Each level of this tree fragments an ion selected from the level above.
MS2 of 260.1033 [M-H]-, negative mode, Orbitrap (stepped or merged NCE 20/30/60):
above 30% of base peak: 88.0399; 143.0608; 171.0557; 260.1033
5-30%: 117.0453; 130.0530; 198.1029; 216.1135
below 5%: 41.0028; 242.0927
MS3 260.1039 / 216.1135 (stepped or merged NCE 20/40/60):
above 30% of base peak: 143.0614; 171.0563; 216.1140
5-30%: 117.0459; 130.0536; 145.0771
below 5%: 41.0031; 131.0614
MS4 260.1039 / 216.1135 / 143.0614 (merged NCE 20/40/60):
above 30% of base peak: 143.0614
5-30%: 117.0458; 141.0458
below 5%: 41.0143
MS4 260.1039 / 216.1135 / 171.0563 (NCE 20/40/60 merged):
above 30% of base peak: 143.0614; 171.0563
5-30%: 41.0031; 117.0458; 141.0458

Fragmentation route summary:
C13H14N3O3-, minus CO2 gives C12H14N3O-, minus C3H7NO gives C9H7N2-
C13H14N3O3-, minus CO2 gives C12H14N3O-, minus C2H7N gives C10H7N2O-
Formula: C13H15N3O3
Smiles: CC(NC(=O)CCc1nc2ccccc2[nH]1)C(=O)O
